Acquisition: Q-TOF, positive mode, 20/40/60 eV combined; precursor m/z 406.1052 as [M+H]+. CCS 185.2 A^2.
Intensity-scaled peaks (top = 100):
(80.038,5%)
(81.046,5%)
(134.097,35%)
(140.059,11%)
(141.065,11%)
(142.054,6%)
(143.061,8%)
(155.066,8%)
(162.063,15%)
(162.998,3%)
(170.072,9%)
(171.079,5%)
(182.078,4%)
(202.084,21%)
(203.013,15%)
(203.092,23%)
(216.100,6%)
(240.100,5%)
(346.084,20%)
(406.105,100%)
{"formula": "C16H18F3N3O4S", "smiles": "COC(=O)Cn1cc(S(=O)(=O)Nc2ccc(C(C)(C)C(F)(F)F)cc2)cn1"}
